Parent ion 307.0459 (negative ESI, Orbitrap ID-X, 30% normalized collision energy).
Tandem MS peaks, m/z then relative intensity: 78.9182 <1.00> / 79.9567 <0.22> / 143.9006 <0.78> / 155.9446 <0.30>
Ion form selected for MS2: [M-H]-. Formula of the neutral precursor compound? C14H17BrN2O. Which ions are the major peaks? 78.9182 Br-. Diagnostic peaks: 78.9182 = bromide. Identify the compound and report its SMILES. O=C(NCCC1=CCCCC1)c1cncc(Br)c1.
